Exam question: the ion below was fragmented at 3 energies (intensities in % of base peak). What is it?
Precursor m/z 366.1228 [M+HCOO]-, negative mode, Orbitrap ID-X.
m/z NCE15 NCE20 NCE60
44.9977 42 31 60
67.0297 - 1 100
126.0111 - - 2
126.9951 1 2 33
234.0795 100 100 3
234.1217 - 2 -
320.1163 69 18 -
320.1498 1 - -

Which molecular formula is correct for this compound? C16H20ClN3O2
Predicted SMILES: CC(C)(Oc1ccc(Cl)cc1)C(=O)NCCCn1ccnc1
